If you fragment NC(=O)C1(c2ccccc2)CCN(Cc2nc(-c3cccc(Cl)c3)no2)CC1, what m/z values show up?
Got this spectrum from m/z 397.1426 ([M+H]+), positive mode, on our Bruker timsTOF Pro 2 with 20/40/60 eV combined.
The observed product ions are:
WEAK (up to 5%):
188.1075 [C12H14NO+]
MEDIUM (5 to 30%):
160.1125 [C11H14N+]; 165.0220 [C8H6ClN2+]; 172.1127 [C12H14N+]; 222.0435 [C10H9ClN3O+]; 352.1216 [C20H19ClN3O+]; 380.1158 [C21H19ClN3O2+]; 397.1427 [C21H22ClN4O2+]
STRONG (over 30%):
217.1343 [C13H17N2O+]
